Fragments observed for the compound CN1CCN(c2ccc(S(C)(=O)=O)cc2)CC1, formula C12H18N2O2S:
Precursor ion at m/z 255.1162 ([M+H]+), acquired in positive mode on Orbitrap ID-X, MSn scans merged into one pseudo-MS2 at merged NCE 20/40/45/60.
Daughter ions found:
255.116 100
58.065 39
118.065 32
119.073 31
198.058 21
91.054 16
70.065 8
65.039 5
210.059 5
42.034 4
151.063 4
176.131 3
117.057 3
132.081 3
182.027 3
50.015 3
